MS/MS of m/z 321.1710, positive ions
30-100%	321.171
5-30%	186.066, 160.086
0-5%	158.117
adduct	[M+H]+
formula	C19H20N4O
fragments	186.066 C10H8N3O+, 160.086 C9H10N3+
smiles	Cc1cc(C)c(NC(=O)c2cnn(-c3ccccn3)c2C)c(C)c1
instrument	Orbitrap ID-X
collision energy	NCE 20
